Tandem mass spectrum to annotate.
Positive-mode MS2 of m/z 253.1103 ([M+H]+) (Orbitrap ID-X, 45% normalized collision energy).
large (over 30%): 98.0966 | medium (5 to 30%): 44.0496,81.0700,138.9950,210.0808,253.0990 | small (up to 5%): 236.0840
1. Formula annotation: C13H17ClN2O
2. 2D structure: O=C(NC1CCCNCC1)c1cccc(Cl)c1
